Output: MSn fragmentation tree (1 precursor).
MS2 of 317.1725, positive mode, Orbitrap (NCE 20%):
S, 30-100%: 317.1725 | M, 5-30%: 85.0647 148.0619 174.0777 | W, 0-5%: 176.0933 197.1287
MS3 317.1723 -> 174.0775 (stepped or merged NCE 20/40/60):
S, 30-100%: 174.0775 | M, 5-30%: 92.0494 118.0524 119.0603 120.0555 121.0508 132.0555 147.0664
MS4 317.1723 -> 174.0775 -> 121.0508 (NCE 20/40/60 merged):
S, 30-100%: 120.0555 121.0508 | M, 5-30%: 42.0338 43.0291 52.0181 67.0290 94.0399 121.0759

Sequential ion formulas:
C15H21N6O2+ -(C7H13NO2)-> C8H8N5+ -(C3H3N)-> C5H5N4+
ADDUCT	[M+H]+
FORMULA	C15H20N6O2
SMILES	CN(C(=O)C1CCCCO1)C1CN(c2ccc3nncn3n2)C1
